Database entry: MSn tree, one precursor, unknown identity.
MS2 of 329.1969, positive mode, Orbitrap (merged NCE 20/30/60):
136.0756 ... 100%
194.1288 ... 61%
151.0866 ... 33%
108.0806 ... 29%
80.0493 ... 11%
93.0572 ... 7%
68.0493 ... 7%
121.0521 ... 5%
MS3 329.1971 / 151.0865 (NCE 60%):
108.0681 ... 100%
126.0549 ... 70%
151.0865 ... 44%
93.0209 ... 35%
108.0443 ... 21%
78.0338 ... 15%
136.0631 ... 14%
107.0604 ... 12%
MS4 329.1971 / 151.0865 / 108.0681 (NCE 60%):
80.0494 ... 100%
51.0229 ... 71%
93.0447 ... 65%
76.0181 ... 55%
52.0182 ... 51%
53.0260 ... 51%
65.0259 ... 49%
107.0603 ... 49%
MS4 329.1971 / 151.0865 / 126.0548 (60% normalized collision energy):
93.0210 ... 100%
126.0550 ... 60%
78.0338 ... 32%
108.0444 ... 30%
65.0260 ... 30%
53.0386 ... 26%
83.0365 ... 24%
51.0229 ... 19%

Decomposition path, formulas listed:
C18H25N4O2+, minus C10H14N2O gives C8H11N2O+, minus C2H3O gives C6H8N2+
Question: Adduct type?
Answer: [M+H]+
Question: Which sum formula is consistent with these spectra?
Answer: C18H24N4O2
Question: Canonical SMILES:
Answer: c1(N2CCN(C(=O)c3cc[nH]c3C(C)C)CC2)cc(OC)ccn1
